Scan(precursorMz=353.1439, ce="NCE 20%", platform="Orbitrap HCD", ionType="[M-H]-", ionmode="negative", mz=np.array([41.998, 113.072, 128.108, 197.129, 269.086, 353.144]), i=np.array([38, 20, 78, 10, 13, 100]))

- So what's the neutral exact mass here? 354.1510
- Proposed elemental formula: C18H24ClFN2O2
- Characteristic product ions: 41.998 = cyanate
- Structure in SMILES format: CN(CC1(O)CCCC1)C(=O)NC1CC(c2ccc(F)c(Cl)c2)C1
